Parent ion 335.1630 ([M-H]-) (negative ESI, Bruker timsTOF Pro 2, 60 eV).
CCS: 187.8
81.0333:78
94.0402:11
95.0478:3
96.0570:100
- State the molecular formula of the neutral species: C15H21FN6O2
- Which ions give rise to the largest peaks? 96.0570 C4H6N3-, 94.0402 C4H4N3-, 81.0333 C5H5O-
- Structure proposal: Cn1nccc1NC(=O)NCC1CC(F)CN1Cc1cc(C)no1
